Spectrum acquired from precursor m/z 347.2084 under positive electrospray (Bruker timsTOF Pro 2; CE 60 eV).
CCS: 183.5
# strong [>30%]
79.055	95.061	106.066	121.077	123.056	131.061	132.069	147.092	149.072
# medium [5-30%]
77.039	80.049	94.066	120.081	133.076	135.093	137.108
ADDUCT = [M+H]+
FORMULA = C18H26N4O3
SMILES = CN1CC2C(CCCN2C(=O)c2cn(C)nc2C2CCOCC2)C1=O
NAME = (4aR,7aS)-6-methyl-1-[1-methyl-3-(oxan-4-yl)-1H-pyrazole-4-carbonyl]-octahydro-1H-pyrrolo[3,4-b]pyridin-5-one
